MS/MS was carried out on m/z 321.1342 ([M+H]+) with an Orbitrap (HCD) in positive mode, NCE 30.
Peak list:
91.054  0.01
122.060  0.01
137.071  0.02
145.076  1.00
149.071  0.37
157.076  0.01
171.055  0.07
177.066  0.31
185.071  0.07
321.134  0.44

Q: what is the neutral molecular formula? C18H16N4O2
Report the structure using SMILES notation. C(=O)(Cn1nc(C2CC2)ccc1=O)Nc1cccc2ncccc12
